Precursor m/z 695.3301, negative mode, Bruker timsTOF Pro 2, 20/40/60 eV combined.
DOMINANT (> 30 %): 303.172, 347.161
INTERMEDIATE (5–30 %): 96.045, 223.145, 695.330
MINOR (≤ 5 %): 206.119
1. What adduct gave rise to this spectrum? [2M-H]-
2. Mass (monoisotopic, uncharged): 348.1685
3. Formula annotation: C18H24N2O5
4. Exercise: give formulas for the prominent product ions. 347.161 C18H23N2O5-, 303.172 C17H23N2O3-, 223.145 C12H19N2O2-, 96.045 C5H6NO-
5. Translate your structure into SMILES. O=C(O)c1ccc(CNC(=O)C2CC(=O)N(C3CCCCCC3)C2)o1
